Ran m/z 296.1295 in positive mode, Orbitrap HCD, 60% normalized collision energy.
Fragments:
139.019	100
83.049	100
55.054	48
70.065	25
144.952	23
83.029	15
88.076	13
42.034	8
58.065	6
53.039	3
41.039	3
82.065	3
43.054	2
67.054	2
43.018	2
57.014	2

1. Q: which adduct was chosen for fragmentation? [M+H]+
2. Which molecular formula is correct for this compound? C15H18FNO4
3. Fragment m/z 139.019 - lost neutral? C8H15NO2
4. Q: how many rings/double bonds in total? 7
5. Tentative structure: C1COCC12CN(C(=O)c1c(O)cccc1F)CC(C)O2
